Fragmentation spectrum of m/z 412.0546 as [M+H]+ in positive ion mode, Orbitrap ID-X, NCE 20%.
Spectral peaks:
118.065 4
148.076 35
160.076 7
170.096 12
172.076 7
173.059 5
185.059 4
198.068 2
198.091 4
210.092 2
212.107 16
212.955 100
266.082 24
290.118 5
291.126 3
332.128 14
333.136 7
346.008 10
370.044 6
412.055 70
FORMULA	C21H18BrNO3
SMILES	CC(=O)c1ccc2c(c1)C1C=CCC1C(c1cc3c(cc1Br)OCO3)N2
NAME	GPR30 Agonist, G-1
